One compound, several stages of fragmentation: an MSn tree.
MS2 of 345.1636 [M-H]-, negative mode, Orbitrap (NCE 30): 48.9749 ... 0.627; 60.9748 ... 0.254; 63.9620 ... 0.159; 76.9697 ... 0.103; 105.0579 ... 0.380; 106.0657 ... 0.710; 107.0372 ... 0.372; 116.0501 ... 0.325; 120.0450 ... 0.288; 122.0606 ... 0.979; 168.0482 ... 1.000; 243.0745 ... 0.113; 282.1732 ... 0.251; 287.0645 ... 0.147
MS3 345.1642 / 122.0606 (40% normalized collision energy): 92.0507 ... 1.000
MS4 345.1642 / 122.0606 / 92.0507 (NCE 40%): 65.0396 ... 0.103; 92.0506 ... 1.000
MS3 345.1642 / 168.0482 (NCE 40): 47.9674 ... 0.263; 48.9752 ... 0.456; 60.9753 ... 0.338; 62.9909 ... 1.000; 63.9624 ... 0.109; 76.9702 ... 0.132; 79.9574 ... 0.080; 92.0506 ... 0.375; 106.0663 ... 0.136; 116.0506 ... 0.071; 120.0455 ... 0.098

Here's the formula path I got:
C19H25N2O2S-, minus C12H17NOS gives C7H8NO-, minus CH2O gives C6H6N-
C19H25N2O2S-, minus C11H15NO gives C8H10NOS-
- MolecularFormula: C19H26N2O2S
- Canonical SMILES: C[S+]([O-])Cc1ccccc1NC(=O)NC1CC2CC1C1CCCC21
